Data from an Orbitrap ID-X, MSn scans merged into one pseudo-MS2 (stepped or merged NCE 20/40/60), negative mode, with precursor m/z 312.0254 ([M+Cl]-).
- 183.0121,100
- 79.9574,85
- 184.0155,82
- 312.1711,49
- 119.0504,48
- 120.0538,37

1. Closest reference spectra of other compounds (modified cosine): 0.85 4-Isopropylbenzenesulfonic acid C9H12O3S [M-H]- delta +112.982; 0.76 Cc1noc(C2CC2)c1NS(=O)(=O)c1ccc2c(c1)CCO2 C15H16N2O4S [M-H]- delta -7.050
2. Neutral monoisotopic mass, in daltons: 277.0555
3. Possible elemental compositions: C9H15N3O3S2 (+1.9 ppm), C7H17FNO5PS (+3.9 ppm), C14H12FNO2S (-4.6 ppm); 20 CHNOPSFCl formulas within 5 ppm
4. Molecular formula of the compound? C9H15N3O3S2
5. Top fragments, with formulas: 79.9574 O3S-
6. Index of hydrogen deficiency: 4
7. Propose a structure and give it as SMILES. NS(=O)(=O)c1cnc(NC2CCCC(O)C2)s1
